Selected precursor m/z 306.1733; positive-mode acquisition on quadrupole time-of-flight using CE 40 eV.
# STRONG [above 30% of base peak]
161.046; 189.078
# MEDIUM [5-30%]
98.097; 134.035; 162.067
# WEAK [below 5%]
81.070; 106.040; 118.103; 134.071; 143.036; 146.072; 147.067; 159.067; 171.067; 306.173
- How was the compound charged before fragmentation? [M+H]+
- State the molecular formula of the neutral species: C15H20FN5O
- Structure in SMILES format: CCn1cc(-c2n[nH]cc2C(=O)N2CCCCC(F)C2)cn1
